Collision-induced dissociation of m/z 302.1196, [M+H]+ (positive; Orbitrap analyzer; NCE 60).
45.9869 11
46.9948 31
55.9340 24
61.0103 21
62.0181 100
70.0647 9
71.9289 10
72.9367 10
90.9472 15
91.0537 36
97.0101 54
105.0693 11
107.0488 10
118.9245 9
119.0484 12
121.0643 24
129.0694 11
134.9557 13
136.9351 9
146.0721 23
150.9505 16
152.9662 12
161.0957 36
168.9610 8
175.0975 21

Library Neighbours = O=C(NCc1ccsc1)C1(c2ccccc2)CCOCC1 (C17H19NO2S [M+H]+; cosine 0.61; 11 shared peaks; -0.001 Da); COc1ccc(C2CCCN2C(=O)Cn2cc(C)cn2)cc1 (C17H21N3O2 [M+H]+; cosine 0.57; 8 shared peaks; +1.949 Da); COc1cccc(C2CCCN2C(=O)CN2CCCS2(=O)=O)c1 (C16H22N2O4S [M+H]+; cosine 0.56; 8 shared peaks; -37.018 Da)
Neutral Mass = 301.1136
Formula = C17H19NO2S
Fragments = 161.0957 C11H13O+; 146.0721 C10H10O+; 121.0643 C8H9O+; 97.0101 C5H5S+; 91.0537 C7H7+
Smiles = COc1ccc(C2CCN(C(=O)Cc3cccs3)C2)cc1
